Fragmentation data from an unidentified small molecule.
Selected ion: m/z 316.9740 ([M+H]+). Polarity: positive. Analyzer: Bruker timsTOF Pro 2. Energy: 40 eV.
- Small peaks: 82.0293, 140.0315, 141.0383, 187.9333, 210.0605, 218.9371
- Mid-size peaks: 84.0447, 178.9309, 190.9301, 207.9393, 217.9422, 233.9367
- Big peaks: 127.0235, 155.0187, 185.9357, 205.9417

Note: [M+H]+ assumed; M = 316.9740 - 1.0073 = 315.9667 Da.
The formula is C11H7BrF2N2O2 (+2.6 ppm, RDBE 8).
Key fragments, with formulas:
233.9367 C7H3BrF2NO+, loss of C4H5NO
217.9422 C7H3BrF2N+, loss of C4H5NO2
205.9417 C6H3BrF2N+, loss of C5H5NO2
155.0187 C7H3F2NO+, loss of C4H5BrNO
127.0235 C6H3F2N+, loss of C5H5BrNO2
Likely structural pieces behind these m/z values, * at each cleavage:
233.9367 *C(=O)Nc1cc(F)cc(F)c1Br
205.9417 *Nc1cc(F)cc(F)c1Br
155.0187 *C(=O)Nc1cc(F)cc(F)c1*
127.0235 *Nc1cc(F)cc(F)c1*
Result: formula C11H7BrF2N2O2, SMILES Cc1cc(C(=O)Nc2cc(F)cc(F)c2Br)on1
